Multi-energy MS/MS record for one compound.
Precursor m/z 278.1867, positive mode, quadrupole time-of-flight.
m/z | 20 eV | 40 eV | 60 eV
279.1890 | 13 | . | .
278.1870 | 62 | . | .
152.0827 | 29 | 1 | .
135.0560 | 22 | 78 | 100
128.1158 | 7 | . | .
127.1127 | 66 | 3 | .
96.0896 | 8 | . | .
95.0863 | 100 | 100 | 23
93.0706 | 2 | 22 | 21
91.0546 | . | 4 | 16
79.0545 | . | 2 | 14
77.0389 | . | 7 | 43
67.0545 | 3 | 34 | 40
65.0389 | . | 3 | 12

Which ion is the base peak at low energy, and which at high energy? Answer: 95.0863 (C7H11+) and 135.0560 (C7H7N2O+), respectively.
ADDUCT	[M+H]+
FRAGMENTS	152.0827 C7H10N3O+; 135.0560 C7H7N2O+; 127.1127 C8H15O+; 95.0863 C7H11+; 93.0706 C7H9+; 91.0546 C7H7+; 79.0545 C6H7+; 67.0545 C5H7+
FORMULA	C15H23N3O2
SMILES	COC1(C)CC(NC(=O)c2n[nH]c3c2CCC3)C1(C)C
